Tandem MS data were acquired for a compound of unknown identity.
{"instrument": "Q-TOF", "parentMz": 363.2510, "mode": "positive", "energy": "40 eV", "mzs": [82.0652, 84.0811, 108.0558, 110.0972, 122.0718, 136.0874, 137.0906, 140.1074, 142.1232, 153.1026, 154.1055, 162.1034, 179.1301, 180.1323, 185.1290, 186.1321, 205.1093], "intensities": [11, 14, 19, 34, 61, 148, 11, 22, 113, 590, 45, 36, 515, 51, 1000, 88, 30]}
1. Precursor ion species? [M+H]+
2. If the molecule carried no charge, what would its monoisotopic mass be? 362.2430
3. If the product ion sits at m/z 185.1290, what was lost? C9H14N4
4. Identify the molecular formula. C18H30N6O2
5. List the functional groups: methoxy; tertiary amine; aniline nitrogen; urea; piperidine
6. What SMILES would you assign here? COCCN1CCC(NC(=O)N2CCCN(c3cccnn3)CC2)CC1
